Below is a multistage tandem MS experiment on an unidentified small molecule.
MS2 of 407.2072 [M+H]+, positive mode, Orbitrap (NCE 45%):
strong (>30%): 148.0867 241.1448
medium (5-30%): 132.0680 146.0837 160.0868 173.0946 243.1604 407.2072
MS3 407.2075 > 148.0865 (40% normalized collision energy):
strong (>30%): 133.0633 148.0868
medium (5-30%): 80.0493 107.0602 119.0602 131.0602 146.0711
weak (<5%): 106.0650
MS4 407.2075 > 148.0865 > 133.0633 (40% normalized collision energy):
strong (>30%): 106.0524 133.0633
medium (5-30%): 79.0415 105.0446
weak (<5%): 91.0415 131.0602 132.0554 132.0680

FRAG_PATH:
C23H27N4O3+ -(C15H17NO3)-> C8H10N3+ -(CH3)-> C7H7N3+
Q: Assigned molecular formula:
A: C23H26N4O3
Q: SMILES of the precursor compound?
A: COc1ccccc1OCC(=O)N1CC2CN(c3nc4ccccc4n3C)CC2C1
